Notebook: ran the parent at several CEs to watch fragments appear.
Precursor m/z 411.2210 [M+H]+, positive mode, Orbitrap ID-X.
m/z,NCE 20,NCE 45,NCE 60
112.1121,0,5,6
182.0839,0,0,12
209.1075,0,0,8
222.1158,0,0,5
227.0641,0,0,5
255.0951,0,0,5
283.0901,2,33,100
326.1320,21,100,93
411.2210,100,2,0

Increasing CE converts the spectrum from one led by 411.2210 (C23H31N4OS+) to one led by 283.0901 (C16H15N2OS+).
FRAGMENTS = 326.1320 C18H20N3OS+, 283.0901 C16H15N2OS+, 182.0839 C12H10N2+
FORMULA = C23H30N4OS
SMILES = O=C(NCCN1CCCCC1)c1ccc(-c2ccc(N3CCSCC3)nc2)cc1
NAME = N-[2-(PIPERIDIN-1-YL)ETHYL]-4-[6-(THIOMORPHOLIN-4-YL)PYRIDIN-3-YL]BENZAMIDE
